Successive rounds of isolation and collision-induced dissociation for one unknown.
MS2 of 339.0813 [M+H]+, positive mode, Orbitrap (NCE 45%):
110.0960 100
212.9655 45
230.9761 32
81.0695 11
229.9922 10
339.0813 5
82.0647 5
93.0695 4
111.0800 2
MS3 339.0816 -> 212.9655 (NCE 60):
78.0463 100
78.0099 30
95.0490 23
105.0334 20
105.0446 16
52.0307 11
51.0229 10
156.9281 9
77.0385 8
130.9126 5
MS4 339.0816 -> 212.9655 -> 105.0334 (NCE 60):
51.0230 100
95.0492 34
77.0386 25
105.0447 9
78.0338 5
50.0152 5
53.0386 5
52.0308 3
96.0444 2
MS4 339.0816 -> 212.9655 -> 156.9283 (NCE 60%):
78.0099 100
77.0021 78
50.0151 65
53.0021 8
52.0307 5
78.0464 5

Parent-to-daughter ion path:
C14H20BrN4O+ -(C7H14N2)-> C7H6BrN2O+ -(BrHN2)-> C7H5O+
C14H20BrN4O+ -(C7H14N2)-> C7H6BrN2O+ -(C2H4N2)-> C5H2BrO+
Elemental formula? C14H19BrN4O
Compound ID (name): 3-bromo-N-{octahydrocyclopenta[b]pyrrol-3a-yl}-4H,5H,6H-pyrrolo[1,2-b]pyrazole-2-carboxamide
Structure, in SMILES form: O=C(NC12CCCC1NCC2)c1nn2c(c1Br)CCC2
